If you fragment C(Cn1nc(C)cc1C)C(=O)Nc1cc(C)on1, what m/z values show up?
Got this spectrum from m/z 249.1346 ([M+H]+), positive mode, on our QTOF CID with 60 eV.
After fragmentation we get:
abundant (over 30%): 97.077. less abundant (5 to 30%): 109.077 99.056 82.054. low abundance (up to 5%): 135.054 111.057 72.045.
